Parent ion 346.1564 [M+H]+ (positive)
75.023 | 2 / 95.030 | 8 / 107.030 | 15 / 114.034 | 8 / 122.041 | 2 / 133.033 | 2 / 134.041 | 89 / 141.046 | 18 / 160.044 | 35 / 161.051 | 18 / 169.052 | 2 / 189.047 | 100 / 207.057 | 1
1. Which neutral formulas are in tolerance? C18H20FN3O3 (+0.7 ppm), C19H24NO3P (-0.7 ppm), C10H21F2N5O6 (+9.1 ppm); 58 CHNOPSFCl formulas within 10 ppm
2. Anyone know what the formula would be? C18H20FN3O3
3. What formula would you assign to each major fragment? 189.047 C10H6FN2O+, 161.051 C9H6FN2+, 160.044 C9H5FN2+, 95.030 C6H4F+
4. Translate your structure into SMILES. O=C(O)CC1CCCN(C(=O)c2ccn(-c3ccc(F)cc3)n2)CC1
5. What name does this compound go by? 2-{1-[1-(4-fluorophenyl)-1H-pyrazole-3-carbonyl]azepan-4-yl}acetic acid
6. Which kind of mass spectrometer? Bruker timsTOF Pro 2
7. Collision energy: 60 eV
8. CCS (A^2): 183.2
